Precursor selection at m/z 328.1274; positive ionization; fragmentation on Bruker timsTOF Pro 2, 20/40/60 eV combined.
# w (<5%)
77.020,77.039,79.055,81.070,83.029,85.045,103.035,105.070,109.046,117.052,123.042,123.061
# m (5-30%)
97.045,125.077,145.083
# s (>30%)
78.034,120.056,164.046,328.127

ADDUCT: [M+H]+
NEUTRAL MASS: 327.1195
PRECURSOR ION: C15H17F3N3O2+
FRAGMENTS: 164.046 C7H6N3O2+; 145.083 C8H11F2+; 103.035 C5H5F2+; 79.055 C6H7+; 78.034 C5H4N+
FORMULA: C15H16F3N3O2
RDBE: 8
GROUPS: pyridine, trifluoromethyl
SMILES: O=c1onc(-c2ccccn2)n1CC1CCC(C(F)(F)F)CC1
